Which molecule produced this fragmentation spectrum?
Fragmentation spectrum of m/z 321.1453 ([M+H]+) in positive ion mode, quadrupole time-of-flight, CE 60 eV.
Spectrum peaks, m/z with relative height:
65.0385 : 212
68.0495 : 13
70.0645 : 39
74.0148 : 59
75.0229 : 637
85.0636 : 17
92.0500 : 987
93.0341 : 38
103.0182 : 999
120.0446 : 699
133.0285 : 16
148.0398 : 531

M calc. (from [M+H]+): 321.1453 - 1.0073 = 320.1380 Da
Of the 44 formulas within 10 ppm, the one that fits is C16H20N2O5 (+2.5 ppm, RDBE 8).
Fragment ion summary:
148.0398 C8H6NO2+, loss of C8H15NO3
120.0446 C7H6NO+, loss of C9H15NO4
103.0182 C7H3O+, loss of C9H18N2O4
92.0500 C6H6N+, loss of C10H15NO5
75.0229 C6H3+, loss of C10H18N2O5
Assigned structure NC(=O)c1cccc(C(=O)N(CCC(=O)O)CC2CCCO2)c1; molecular formula C16H20N2O5.
